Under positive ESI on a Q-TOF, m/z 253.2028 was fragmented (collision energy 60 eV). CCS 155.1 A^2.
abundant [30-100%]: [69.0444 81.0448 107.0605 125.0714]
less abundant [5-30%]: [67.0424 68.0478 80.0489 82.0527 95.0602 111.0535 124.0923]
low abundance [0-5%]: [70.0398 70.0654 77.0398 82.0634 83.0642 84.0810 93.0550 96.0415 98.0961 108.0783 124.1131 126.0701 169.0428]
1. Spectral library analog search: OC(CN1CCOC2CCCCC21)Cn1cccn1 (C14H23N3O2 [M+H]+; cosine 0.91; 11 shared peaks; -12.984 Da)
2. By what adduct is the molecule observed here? [M+H]+
3. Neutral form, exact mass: 252.1950
4. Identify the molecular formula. C13H24N4O
5. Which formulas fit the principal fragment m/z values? 125.0714 C6H9N2O+; 107.0605 C6H7N2+; 81.0448 C4H5N2+; 69.0444 C3H5N2+; 68.0478 C4H6N+
6. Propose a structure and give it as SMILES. C(C(O)Cn1cccn1)N1CCCCCC(N)C1
